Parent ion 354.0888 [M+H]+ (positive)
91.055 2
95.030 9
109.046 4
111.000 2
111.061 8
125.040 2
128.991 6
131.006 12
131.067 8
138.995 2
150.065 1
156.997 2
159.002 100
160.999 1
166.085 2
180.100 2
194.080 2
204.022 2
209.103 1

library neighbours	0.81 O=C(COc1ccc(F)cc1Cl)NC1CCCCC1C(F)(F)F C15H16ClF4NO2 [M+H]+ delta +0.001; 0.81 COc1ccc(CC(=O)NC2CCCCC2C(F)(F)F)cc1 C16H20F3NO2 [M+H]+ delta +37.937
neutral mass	353.0806
formula	C15H16ClF4NO2
groups	amide; benzene ring; trifluoromethyl; aryl fluoride; aryl chloride
smiles	O=C(COc1ccc(F)cc1Cl)NC1CCCC(C(F)(F)F)C1
instrument	Bruker timsTOF Pro 2
collision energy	40 eV
ccs	177.2
